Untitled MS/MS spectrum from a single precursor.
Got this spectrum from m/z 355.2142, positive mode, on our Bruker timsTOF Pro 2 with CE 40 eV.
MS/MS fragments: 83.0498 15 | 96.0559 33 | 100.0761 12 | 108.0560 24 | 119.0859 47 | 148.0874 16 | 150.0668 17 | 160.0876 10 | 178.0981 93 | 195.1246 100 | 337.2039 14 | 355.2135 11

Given [M+H]+, one obtains M = 355.2142 - 1.0073 = 354.2069 Da.
37 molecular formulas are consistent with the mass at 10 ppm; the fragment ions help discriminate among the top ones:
C17H27FN4O3 +0.6 ppm, 96%
C20H26N4O2 +3.8 ppm, 100%
C17H30N4O2S -5.7 ppm, 96%
The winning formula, C20H26N4O2, shows a +3.8 ppm deviation and RDBE 10.
Annotated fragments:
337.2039 C20H25N4O+, loss of water (H2O)
195.1246 C9H15N4O+, loss of C11H12O
178.0981 C9H12N3O+, loss of C11H15NO
150.0668 C7H8N3O+, loss of C13H19NO
148.0874 C8H10N3+, loss of C12H17NO2
119.0859 C9H11+, loss of C11H16N4O2
108.0560 C5H6N3+, loss of C15H21NO2
96.0559 C4H6N3+, loss of C16H21NO2
83.0498 C5H7O+, loss of C15H20N4O
Assign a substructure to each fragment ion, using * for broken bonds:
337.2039 *CCC(NC(=O)CCc1ccc(C)cc1C)C(C*)Nc1ccncn1
195.1246 *NC1CCOCC1Nc1ccncn1
178.0981 *C1CCOCC1Nc1ccncn1
150.0668 *COCC(*)Nc1ccncn1
Pretty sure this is Cc1ccc(CCC(=O)NC2CCOCC2Nc2ccncn2)c(C)c1 - formula checks out as C20H26N4O2.
